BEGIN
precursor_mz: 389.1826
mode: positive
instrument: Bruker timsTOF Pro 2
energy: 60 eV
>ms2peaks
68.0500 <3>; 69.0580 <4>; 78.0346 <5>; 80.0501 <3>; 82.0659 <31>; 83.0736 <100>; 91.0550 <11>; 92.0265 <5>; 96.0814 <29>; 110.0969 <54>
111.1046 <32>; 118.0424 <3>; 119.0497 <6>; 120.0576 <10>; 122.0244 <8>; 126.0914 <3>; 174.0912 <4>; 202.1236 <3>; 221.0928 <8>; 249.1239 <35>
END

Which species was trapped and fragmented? [M+H]+
Give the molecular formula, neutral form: C19H24N4O5
What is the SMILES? O=[N+]([O-])c1ccccc1OCCN1CCCCC1c1nnc(C2CCCO2)o1
